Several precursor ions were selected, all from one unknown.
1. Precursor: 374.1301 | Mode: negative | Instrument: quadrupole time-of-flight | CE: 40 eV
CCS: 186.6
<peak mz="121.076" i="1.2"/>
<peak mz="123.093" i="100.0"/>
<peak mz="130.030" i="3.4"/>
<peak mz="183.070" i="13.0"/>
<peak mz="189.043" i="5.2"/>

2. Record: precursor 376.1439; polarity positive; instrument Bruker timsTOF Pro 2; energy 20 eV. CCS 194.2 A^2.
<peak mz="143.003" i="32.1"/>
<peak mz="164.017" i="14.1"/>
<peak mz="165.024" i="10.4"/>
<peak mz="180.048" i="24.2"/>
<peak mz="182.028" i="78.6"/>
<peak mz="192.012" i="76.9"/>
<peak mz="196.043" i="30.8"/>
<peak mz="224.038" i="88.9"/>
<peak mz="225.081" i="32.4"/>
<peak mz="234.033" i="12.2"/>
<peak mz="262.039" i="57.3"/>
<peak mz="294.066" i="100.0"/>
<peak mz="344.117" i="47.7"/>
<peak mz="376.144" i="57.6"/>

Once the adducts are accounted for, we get 375.1374 from 374.1301 as [M-H]-; 375.1366 from 376.1439 as [M+H]+.
{"formula": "C17H21N5O3S", "fragments": "from the [M+H]+ precursor, 294.066 C11H12N5O3S+; 262.039 C10H8N5O2S+; 224.038 C10H10NO3S+; 192.012 C9H6NO2S+; 182.028 C8H8NO2S+", "smiles": "COC(=O)c1cccc(NC(=O)CSc2nnnn2C2CCCCC2)c1", "name": "methyl 3-{2-[(1-cyclohexyl-1H-1,2,3,4-tetrazol-5-yl)sulfanyl]acetamido}benzoate"}
